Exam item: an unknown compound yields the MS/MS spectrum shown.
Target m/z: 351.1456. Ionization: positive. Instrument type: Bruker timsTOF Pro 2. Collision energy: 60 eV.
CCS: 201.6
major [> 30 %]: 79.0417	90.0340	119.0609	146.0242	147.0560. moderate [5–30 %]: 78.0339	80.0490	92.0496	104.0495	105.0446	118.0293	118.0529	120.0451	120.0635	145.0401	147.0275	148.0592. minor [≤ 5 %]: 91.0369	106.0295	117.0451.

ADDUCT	[M+H]+
FORMULA	C19H18N4O3
SMILES	CCCNC(=O)c1ccccc1NC(=O)c1cc(-c2ccncc2)on1
